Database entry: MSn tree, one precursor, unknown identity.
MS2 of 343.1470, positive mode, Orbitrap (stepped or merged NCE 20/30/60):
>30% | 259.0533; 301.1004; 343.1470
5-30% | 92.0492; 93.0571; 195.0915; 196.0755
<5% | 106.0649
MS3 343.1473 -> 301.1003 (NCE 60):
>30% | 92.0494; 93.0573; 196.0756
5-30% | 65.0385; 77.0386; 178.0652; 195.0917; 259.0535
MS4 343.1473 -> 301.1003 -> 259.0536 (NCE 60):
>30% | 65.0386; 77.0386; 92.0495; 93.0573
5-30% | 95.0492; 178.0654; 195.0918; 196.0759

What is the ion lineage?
C19H23N2O2S+ -(C3H6)-> C16H17N2O2S+ -(C3H6)-> C13H11N2O2S+
adduct: [M+H]+
formula: C19H22N2O2S
smiles: N(C1=NS(=O)(=O)c2ccccc21)c1c(C(C)C)cccc1C(C)C
